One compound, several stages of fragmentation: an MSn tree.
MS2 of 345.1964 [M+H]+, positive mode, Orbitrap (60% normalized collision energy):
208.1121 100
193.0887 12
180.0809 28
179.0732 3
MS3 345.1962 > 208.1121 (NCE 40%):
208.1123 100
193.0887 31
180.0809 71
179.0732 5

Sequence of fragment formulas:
C23H25N2O+ -(C8H11NO)-> C15H14N+
FORMULA: C23H24N2O
SMILES: CCn1c2ccccc2c2cc(CNCc3ccccc3OC)ccc21
NAME: HLCL-61
